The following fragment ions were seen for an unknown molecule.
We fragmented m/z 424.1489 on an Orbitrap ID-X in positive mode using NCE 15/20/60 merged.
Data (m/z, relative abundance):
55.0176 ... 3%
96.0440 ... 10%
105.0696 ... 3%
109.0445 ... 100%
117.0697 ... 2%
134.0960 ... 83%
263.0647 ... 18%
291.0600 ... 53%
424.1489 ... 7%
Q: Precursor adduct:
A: [M+H]+
Q: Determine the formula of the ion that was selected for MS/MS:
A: C23H23FN3O2S+
Q: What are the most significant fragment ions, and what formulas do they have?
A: 291.0600 C14H12FN2O2S+; 134.0960 C9H12N+; 109.0445 C7H6F+
Q: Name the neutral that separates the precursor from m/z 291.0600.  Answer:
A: C9H11N
Q: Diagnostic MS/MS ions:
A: 109.0445 = fluorobenzyl
Q: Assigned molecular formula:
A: C23H22FN3O2S
Q: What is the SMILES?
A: Cc1[nH]c(SCc2ccccc2F)nc(=O)c1CC(=O)N1CCc2ccccc2C1
